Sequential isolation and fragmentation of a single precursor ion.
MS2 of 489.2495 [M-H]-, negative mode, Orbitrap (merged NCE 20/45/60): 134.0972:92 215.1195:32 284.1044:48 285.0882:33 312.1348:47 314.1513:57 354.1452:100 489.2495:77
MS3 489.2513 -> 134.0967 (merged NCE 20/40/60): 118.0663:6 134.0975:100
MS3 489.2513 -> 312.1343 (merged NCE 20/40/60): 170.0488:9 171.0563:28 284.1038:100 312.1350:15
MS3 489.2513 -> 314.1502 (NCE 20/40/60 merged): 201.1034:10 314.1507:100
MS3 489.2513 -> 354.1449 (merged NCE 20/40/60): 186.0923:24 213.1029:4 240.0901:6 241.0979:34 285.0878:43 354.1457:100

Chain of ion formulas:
C28H33N4O4- -(C19H21N3O4)-> C9H12N-
C28H33N4O4- -(C11H15NO)-> C17H18N3O3-
C28H33N4O4- -(C11H13NO)-> C17H20N3O3-
C28H33N4O4- -(C9H13N)-> C19H20N3O4-
1. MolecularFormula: C28H34N4O4
2. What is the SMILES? CC(C)c1ccc(NC(=O)CN2C(=O)C3CCCCN3c3ccc(C(=O)N4CCOCC4)cc32)cc1
